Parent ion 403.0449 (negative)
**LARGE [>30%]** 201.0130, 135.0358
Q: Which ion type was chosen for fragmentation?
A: [M+Cl]-
Q: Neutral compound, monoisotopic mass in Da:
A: 368.0755
Q: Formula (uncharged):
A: C15H14F2N4O3S
Q: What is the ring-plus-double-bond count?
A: 10
Q: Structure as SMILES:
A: CN1c2ccc(F)cc2N(CCNC(=O)c2ccncc2F)S1(=O)=O
Q: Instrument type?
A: Orbitrap ID-X
Q: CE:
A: NCE 60%
